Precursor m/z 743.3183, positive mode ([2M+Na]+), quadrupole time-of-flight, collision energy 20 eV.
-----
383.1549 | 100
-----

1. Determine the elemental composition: C20H22F2N2O2
2. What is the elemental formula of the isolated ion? C40H44F4N4NaO4+
3. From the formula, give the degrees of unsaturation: 10
